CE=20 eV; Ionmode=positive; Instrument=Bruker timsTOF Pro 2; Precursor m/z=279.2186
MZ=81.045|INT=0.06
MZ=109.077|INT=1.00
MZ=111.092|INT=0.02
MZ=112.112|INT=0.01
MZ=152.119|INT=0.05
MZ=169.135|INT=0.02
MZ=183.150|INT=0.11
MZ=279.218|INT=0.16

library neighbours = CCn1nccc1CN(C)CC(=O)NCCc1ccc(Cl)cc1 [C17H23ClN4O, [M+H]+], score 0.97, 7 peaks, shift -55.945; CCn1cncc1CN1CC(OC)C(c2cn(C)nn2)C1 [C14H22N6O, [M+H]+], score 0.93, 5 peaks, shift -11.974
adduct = [M+H]+
formula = C15H26N4O
fragments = 183.150 C10H19N2O+; 152.119 C8H14N3+; 109.077 C6H9N2+; 81.045 C4H5N2+
smiles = CCn1nccc1CN(C)CC(=O)NC1CCCCC1
